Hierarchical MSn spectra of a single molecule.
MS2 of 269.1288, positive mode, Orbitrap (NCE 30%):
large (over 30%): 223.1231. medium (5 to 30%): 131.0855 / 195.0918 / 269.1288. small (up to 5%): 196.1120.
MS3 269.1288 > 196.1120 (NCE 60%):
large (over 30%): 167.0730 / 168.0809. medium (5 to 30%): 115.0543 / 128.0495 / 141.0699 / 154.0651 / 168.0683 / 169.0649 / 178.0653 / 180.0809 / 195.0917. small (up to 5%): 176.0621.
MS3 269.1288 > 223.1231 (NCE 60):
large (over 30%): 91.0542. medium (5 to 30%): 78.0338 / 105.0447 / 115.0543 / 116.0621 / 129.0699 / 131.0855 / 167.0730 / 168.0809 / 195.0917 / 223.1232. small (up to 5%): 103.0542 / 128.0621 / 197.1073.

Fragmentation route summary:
C16H17N2O2+ -(CH2O2)-> C15H15N2+
Determine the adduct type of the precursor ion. [M+H]+
Determine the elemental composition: C16H16N2O2
Assigned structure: O=C(O)c1cccc(N2CCC(c3ccccc3)C2)n1
